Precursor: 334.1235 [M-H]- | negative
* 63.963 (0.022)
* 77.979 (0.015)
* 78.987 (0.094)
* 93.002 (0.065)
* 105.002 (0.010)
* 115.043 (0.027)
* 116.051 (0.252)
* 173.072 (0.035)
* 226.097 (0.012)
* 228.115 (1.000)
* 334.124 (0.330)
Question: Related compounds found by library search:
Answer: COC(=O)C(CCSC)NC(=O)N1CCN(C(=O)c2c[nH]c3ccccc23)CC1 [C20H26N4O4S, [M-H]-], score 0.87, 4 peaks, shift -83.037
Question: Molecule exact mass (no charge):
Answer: 335.1304
Question: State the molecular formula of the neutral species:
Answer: C16H21N3O3S
Question: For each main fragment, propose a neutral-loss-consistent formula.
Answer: 228.115 C13H14N3O-; 173.072 C10H9N2O-; 116.051 C8H6N-; 93.002 C2H5O2S-; 78.987 CH3O2S-
Question: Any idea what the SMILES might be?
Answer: CS(=O)(=O)CCN1CCN(C(=O)c2cc3ccccc3[nH]2)CC1
Question: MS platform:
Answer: Bruker timsTOF Pro 2
Question: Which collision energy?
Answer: 20/40/60 eV combined
Question: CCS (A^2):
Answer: 185.9
